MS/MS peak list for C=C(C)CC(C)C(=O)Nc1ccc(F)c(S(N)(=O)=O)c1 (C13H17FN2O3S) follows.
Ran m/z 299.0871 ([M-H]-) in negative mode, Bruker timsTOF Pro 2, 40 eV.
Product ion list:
30-100%: 77.9655 [NO2S-]; 79.9817 [H2NO2S-]; 136.0207 [C7H3FNO-]; 189.0143 [C6H6FN2O2S-] | 5-30%: 78.9735 [HNO2S-]; 105.0213; 120.0326; 125.0525; 132.0332; 151.0319; 167.9997 [C6H4N2O2S-]; 199.9819 [C7H3FNO3S-]; 243.0249 [C9H8FN2O3S-] | 0-5%: 63.9632 [O2S-]; 104.0378; 110.0409 [C6H5FN-]; 148.0275; 188.0054; 194.9854 [C7H3N2O3S-]; 214.9924
